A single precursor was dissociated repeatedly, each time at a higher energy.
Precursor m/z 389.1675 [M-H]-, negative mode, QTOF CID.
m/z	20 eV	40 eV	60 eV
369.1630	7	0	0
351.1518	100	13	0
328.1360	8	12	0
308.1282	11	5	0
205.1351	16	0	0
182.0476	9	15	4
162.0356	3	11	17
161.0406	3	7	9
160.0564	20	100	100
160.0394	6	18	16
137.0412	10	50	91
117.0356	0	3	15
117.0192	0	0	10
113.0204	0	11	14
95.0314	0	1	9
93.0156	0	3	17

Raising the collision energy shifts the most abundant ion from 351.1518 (C21H20FN2O2-) to 160.0564 (C10H7FN-).
fragments	351.1518 C21H20FN2O2-, 205.1351 C12H17N2O-, 162.0356 C9H5FNO-, 160.0564 C10H7FN-, 113.0204 C6H3F2-
formula	C21H24F2N2O3
smiles	CC(COC)(NC(=O)CC(NC(C)=O)c1c(F)cccc1F)c1ccccc1
name	3-(2,6-difluorophenyl)-3-acetamido-N-(1-methoxy-2-phenylpropan-2-yl)propanamide
